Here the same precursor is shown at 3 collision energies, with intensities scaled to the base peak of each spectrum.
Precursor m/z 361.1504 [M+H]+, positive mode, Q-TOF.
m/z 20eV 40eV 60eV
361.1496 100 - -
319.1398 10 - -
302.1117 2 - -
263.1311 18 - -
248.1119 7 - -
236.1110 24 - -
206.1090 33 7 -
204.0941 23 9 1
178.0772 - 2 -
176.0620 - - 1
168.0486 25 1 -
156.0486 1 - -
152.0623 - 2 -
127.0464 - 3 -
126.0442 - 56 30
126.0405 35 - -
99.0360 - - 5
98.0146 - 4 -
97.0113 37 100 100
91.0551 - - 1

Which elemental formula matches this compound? C18H21FN4OS
Assigned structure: CC(=O)N(Cc1ccsc1)C1CC12CCN(c1ncc(F)cn1)CC2
